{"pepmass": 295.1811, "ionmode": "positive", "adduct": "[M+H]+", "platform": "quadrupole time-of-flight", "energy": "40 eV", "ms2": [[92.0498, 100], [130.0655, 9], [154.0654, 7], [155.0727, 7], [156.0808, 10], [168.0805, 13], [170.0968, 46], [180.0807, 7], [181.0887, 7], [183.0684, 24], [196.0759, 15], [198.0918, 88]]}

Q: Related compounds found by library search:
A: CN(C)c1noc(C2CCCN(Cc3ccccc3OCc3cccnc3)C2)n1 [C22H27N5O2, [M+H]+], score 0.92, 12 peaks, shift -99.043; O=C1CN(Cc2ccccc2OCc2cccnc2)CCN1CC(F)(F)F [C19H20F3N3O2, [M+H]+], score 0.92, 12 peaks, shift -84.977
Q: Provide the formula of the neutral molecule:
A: C19H22N2O
Q: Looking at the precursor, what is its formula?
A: C19H23N2O+
Q: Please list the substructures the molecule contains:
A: secondary amine, benzene ring, pyridine
Q: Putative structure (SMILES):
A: c1ccc(COc2ccccc2CNC2C3CCCC32)nc1
